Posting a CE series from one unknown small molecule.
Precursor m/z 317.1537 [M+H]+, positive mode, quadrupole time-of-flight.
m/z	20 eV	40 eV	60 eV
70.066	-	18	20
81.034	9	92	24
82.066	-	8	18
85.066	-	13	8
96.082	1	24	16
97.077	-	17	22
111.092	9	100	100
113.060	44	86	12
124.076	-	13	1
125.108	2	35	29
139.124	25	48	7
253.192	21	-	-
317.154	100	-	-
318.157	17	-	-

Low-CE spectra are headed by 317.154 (C14H25N2O4S+); high-CE spectra are headed by 111.092 (C6H11N2+).
1. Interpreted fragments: 139.124 C8H15N2+; 125.108 C7H13N2+; 113.060 C6H9O2+; 111.092 C6H11N2+; 97.077 C5H9N2+; 96.082 C6H10N+; 85.066 C5H9O+; 82.066 C5H8N+
2. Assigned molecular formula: C14H24N2O4S
3. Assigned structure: COC(=O)C1(CS(=O)(=O)N2CCN(C3CC3)CC2C)CC1
